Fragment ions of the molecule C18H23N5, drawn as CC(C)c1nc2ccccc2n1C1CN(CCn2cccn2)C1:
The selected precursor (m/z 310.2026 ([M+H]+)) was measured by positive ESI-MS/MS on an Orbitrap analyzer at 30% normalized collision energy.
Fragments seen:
mz,intensity
54.0337,7
82.0649,100
95.0602,2
150.1025,19
